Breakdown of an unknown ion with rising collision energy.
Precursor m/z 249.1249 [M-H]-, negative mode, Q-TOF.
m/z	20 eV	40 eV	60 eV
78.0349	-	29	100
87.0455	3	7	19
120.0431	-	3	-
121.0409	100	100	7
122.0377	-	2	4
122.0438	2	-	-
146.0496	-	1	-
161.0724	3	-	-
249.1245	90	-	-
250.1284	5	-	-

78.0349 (C5H4N-) becomes the base peak at high energy, while 121.0409 (C6H5N2O-) holds that role at low energy.
{"fragments": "121.0409 C6H5N2O-; 87.0455 C4H7O2-; 78.0349 C5H4N-", "formula": "C13H18N2O3", "smiles": "CC(C)(NC(=O)c1cccnc1)C(C)(C)C(=O)O"}
